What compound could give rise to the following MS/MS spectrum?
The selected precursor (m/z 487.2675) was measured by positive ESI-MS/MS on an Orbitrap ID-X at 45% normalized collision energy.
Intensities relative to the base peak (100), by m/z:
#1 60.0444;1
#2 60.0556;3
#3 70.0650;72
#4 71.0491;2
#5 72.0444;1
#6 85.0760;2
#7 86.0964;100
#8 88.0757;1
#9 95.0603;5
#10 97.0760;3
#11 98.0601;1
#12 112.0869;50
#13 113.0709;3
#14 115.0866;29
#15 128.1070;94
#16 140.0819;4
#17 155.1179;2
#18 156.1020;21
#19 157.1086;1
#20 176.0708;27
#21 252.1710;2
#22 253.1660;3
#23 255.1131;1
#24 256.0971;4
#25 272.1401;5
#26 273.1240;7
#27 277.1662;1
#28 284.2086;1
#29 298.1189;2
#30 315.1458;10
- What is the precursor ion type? [M+H]+
- Give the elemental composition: C24H34N6O5
- In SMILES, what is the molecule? CC(=O)NC(CC(C)C)C(=O)NC(CCCN=C(N)N)C(=O)Nc1ccc2c(C)cc(=O)oc2c1
- Compound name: Ac-Leu-Arg-AMC
